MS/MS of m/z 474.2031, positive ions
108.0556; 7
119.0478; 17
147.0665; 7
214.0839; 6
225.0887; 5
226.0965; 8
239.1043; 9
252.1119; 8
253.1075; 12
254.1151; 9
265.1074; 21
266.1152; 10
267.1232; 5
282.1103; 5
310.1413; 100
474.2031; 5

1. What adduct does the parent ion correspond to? [M+H]+
2. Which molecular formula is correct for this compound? C20H27N9O3S
3. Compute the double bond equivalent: 12
4. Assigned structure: CS(=O)(=O)N1CCN(Cc2cn3cc(-c4cnc(N)nc4)nc(N4CCOCC4)c3n2)CC1
5. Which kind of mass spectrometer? Orbitrap ID-X, MSn scans merged into one pseudo-MS2
6. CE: merged NCE 20/30/40/60
